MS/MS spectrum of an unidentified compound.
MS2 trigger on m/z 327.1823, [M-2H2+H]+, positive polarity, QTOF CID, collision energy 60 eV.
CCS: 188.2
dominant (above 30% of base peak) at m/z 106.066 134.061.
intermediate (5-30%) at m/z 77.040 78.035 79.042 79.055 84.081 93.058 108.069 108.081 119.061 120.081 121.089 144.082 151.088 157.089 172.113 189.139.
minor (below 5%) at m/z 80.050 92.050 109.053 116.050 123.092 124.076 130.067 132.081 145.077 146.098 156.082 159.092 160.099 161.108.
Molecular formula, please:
C18H26N4O2
Putative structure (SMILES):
COCc1ccc(CNCC2CC(c3nnc(C)[nH]3)CC2O)cc1
Exam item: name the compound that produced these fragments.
(1R,2R)-2-[({[4-(methoxymethyl)phenyl]methyl}amino)methyl]-4-(5-methyl-4H-1,2,4-triazol-3-yl)cyclopentan-1-ol
